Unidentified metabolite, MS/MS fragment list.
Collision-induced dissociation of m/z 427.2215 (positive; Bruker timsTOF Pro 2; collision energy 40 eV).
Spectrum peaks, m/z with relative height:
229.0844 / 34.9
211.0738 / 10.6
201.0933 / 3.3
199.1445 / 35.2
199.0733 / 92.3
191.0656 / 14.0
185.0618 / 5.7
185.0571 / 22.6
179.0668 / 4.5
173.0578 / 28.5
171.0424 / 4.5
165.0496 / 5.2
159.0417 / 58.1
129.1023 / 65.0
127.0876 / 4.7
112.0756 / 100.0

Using [M+H]+, the arithmetic 427.2215 - 1.0073 gives 426.2142 Da for M.
Elemental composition C22H29F3N2O3 (+2.8 ppm, RDBE 8), picked from 109 formulas within 10 ppm.
Fragment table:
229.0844 C12H12F3O+, loss of C10H18N2O2
199.1445 C10H19N2O2+, loss of C12H11F3O
199.0733 C11H10F3+, loss of C11H20N2O3
191.0656 C12H9F2+, loss of C10H21FN2O3
185.0571 C10H8F3+, loss of C12H22N2O3
173.0578 C9H8F3+, loss of C13H22N2O3
159.0417 C8H6F3+, loss of C14H24N2O3
129.1023 C6H13N2O+, loss of C16H17F3O2
112.0756 C6H10NO+, loss of C16H20F3NO2
Substructure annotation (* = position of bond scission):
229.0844 *C1(c2cccc(C(F)(F)F)c2)CCOCC1
199.1445 *NC(=O)C1CCN(C(=O)C(C)C)CC1
129.1023 *NC(=O)C1CCN(*)CC1
The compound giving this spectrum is 1-(2-methylpropanoyl)-N-{4-[3-(trifluoromethyl)phenyl]oxan-4-yl}piperidine-4-carboxamide, C22H29F3N2O3, SMILES CC(C)C(=O)N1CCC(C(=O)NC2(c3cccc(C(F)(F)F)c3)CCOCC2)CC1.
